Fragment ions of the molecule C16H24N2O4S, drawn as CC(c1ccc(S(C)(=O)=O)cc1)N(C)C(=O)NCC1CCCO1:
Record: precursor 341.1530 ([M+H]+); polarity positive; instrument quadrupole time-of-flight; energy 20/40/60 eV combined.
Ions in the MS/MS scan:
BIG PEAKS, > 30 %:
121.0652	183.0481	341.1534
MID-SIZE PEAKS, 5–30 %:
77.0386	85.0647	91.0544	93.0700	102.0915	103.0545	104.0618	159.1134
SMALL PEAKS, ≤ 5 %:
185.0452	214.0900	284.1317
Ion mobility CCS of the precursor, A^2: 180.4
